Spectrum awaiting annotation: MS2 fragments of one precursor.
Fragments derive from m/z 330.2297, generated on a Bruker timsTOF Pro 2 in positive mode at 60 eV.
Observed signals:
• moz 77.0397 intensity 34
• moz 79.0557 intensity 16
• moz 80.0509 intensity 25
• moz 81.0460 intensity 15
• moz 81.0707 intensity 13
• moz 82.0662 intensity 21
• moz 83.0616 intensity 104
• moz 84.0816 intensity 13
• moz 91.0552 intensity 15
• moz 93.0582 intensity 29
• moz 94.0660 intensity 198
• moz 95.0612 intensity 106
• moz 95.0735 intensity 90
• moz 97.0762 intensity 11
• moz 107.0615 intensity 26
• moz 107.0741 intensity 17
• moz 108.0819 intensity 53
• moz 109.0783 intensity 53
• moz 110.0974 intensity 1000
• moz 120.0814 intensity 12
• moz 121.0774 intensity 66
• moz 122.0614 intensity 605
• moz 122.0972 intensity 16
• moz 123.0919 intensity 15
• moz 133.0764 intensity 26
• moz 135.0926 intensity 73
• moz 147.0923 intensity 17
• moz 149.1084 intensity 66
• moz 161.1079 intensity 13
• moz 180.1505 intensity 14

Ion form [M+H]+; neutral M computed as 330.2297 - 1.0073 = 329.2224.
10 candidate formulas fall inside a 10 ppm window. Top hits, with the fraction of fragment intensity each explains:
C15H28FN5O2 -0.8 ppm, 98%
C16H32N3O2P -2.4 ppm, 98%
C18H27N5O +2.6 ppm, 100%
C15H31N5OS -7.6 ppm, 98%
The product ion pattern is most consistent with C18H27N5O (mass error +2.6 ppm, RDBE 8).
Subformula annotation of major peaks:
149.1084 C9H13N2+, loss of C9H15N3O
135.0926 C8H11N2+, loss of C10H17N3O
122.0614 C7H8NO+, loss of C11H20N4
121.0774 C7H9N2+, loss of C11H19N3O
110.0974 C7H12N+, loss of C11H16N4O
95.0735 C6H9N+, loss of C12H19N4O
95.0612 C5H7N2+, loss of C13H21N3O
94.0660 C6H8N+, loss of C12H20N4O
83.0616 C4H7N2+, loss of C14H21N3O
Structural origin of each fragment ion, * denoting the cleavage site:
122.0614 *C(=O)c1ccc(C)n1C
110.0974 *CC1CCCN(C)C1*
95.0735 *c1ccc(C)n1C
95.0612 *C(*)c1cncn1C
Best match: 1,5-dimethyl-N-{[(2R,3S)-1-methyl-2-(1-methyl-1H-imidazol-5-yl)piperidin-3-yl]methyl}-1H-pyrrole-2-carboxamide (C18H27N5O), SMILES Cc1ccc(C(=O)NCC2CCCN(C)C2c2cncn2C)n1C
